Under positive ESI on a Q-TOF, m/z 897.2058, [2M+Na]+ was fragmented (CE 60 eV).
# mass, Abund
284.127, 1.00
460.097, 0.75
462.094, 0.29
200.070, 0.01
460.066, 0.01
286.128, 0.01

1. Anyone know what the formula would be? C21H24ClNO5S
2. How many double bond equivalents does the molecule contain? 10
3. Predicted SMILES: COc1ccc(OC)c(CNC(=O)C2(S(=O)(=O)c3ccc(Cl)cc3)CCCC2)c1
